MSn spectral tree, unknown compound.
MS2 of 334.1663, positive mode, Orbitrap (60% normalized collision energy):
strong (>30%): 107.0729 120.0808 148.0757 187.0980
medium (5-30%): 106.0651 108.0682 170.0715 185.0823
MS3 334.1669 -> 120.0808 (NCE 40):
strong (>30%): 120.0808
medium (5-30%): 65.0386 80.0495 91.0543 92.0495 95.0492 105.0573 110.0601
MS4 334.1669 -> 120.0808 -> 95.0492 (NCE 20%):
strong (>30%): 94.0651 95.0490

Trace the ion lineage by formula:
C19H20N5O+ -(C11H10N4O)-> C8H10N+
Which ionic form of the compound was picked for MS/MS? [M+H]+. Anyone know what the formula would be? C19H19N5O. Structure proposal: Cc1cncc(CCC(=O)Nc2ccc(Nc3ncccn3)cc2)c1.
